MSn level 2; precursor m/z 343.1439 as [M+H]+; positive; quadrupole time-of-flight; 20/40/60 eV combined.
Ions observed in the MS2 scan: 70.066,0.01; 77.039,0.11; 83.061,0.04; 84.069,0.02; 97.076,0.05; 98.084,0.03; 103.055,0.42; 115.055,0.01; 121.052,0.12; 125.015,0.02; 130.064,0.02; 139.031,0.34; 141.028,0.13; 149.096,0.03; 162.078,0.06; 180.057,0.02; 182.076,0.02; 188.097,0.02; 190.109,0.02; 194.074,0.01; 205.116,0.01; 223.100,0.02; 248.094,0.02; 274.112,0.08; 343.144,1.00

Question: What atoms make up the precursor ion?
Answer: C17H20ClN6+
Question: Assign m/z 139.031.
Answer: C8H8Cl+
Question: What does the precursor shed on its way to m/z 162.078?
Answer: C10H12ClN
Question: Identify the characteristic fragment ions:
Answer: 77.039 = phenyl
Question: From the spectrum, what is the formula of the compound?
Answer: C17H19ClN6
Question: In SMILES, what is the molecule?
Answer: Clc1ccccc1CCN1CCN(c2ccc3nncn3n2)CC1
